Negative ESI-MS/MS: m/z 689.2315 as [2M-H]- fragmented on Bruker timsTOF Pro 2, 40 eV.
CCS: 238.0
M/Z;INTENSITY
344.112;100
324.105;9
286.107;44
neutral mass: 345.1188
formula: C16H18F3NO4
fragments: 344.112 C16H17F3NO4-, 324.105 C16H16F2NO4-, 286.107 C14H15F3NO2-
groups: carboxylic acid; amide; benzene ring; trifluoromethyl
smiles: O=C(O)COc1cccc(NC(=O)C2CCCCC2C(F)(F)F)c1
